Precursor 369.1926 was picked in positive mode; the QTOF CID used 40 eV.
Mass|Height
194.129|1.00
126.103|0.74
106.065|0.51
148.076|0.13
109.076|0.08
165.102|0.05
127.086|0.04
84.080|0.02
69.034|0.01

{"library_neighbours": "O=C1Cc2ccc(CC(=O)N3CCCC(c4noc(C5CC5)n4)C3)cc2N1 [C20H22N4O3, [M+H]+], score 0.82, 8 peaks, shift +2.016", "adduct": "[M+H]+", "candidate_formulas": "C20H24N4O3 (+1.3 ppm), C17H28ClF3N2O (+3.0 ppm), C17H31ClF2N2S (-3.1 ppm), C8H21F5N10O (+9.0 ppm), C17H25F5N2O (-9.2 ppm); 60 CHNOPSFCl formulas within 10 ppm", "formula": "C20H24N4O3", "precursor_ion": "C20H25N4O3+", "fragments": "194.129 C10H16N3O+; 126.103 C6H12N3+; 106.065 C7H8N+", "rdbe": "11", "groups": "amide; benzene ring; piperidine", "smiles": "CC(=O)Nc1ccc(CC(=O)N2CCCC(c3noc(C4CC4)n3)C2)cc1"}
